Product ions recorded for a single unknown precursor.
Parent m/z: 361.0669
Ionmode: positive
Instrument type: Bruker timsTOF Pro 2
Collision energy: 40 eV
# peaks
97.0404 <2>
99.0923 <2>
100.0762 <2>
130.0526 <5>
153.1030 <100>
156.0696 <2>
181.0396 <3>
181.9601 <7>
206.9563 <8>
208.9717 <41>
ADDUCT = [M+H]+
FORMULA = C16H17BrN4O
SMILES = C(C)(C)(C)c1noc(C2CN(c3ccc(Br)cc3C#N)C2)n1
